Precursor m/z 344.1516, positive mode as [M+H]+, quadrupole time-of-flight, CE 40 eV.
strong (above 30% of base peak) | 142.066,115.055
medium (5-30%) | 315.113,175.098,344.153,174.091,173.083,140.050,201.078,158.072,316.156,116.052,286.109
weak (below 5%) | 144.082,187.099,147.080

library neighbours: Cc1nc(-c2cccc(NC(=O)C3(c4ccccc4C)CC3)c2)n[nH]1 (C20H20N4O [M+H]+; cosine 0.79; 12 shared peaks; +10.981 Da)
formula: C20H17N5O
fragments: 315.113 C18H13N5O+; 175.098 C9H11N4+; 173.083 C9H9N4+; 142.066 C10H8N+; 115.055 C9H7+
smiles: Cc1nc(-c2cccc(NC(=O)C3(c4ccc(C#N)cc4)CC3)c2)n[nH]1
